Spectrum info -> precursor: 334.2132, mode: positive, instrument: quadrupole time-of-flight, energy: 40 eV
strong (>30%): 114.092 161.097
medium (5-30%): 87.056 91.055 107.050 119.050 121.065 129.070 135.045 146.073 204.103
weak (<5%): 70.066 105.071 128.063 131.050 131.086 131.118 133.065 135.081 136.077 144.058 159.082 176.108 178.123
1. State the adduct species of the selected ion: [M+H]+
2. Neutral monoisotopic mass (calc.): 333.2052
3. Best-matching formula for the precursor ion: C18H28N3O3+
4. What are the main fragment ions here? 204.103 C12H14NO2+; 161.097 C11H13O+; 146.073 C8H8N3+; 121.065 C8H9O+; 119.050 C8H7O+; 114.092 C6H12NO+; 91.055 C7H7+; 87.056 C3H7N2O+
5. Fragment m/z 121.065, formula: C8H9O+
6. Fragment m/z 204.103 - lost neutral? C6H14N2O
7. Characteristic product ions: 91.055 = benzyl/tropylium
8. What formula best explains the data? C18H27N3O3
9. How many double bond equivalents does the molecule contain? 7
10. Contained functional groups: amide; methoxy; urea; benzene ring; pyrrolidine
11. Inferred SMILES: C(CNC(=O)N1CCCC1c1ccc(OC)cc1)NC(=O)C(C)C
